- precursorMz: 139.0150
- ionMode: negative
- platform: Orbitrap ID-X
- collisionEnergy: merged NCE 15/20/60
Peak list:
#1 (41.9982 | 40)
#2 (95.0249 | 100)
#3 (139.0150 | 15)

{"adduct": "[M-H]-", "neutral_mass": "140.0222", "formula": "C5H4N2O3", "smiles": "O=C(O)c1cn[nH]c(=O)c1"}
